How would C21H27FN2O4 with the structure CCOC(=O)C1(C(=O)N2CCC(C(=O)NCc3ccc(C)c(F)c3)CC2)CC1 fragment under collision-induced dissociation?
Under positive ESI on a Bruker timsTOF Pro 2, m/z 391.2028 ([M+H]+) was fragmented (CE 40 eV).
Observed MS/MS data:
**s (> 30 %)** 113.0237,123.0609,141.0552
**m (5–30 %)** 95.0130,97.0285,112.0761,178.0867,232.1134
CCS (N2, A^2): 193.8
